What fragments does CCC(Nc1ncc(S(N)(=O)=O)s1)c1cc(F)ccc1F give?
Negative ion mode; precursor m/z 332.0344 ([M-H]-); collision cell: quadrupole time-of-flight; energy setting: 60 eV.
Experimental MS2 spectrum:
61.971[28] "NOS-"
63.962[13] "O2S-"
79.981[100] "H2NO2S-"
84.987[3]
95.979[13] "C3N2S-"
112.980[2]
112.983[3]
CCS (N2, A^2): 173.0
